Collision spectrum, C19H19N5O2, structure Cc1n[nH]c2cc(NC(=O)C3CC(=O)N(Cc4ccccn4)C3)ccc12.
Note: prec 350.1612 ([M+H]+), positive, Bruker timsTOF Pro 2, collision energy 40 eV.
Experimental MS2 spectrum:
s [30-100%] at m/z 92.050 [C6H6N+],121.077 [C7H9N2+].
m [5-30%] at m/z 109.077 [C6H9N2+],147.092 [C9H11N2+],148.088 [C8H10N3+],175.087 [C10H11N2O+],185.072 [C11H9N2O+],202.099 [C11H12N3O+],203.082 [C11H11N2O2+],224.083 [C13H10N3O+],242.094 [C13H12N3O2+],332.151 [C19H18N5O+].
w [0-5%] at m/z 157.076 [C10H9N2+],158.073 [C9H8N3+],214.099 [C12H12N3O+],239.094 [C13H11N4O+].
